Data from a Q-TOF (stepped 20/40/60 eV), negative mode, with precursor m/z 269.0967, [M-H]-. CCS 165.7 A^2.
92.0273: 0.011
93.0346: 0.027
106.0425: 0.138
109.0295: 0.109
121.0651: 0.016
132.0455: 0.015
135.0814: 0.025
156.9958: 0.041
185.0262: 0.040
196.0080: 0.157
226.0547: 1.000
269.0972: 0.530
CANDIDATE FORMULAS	C12H18N2O3S (+0.6 ppm), C7H13F3N6O2 (-4.6 ppm), C12H15FN2O4 (+8.9 ppm), C11H21Cl2FN2 (-9.6 ppm); 29 CHNOPSFCl formulas within 10 ppm
FORMULA	C12H18N2O3S
PRECURSOR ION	C12H17N2O3S-
FRAGMENTS	226.0547 C10H12NO3S-; 196.0080 C8H6NO3S-; 185.0262 C8H9O3S-; 156.9958 C6H5O3S-; 106.0425 C7H6O-
GROUPS	primary amine, sulfonamide, benzene ring
SMILES	c1c(OCC)cccc1S(=O)(=O)NC1CC(N)C1
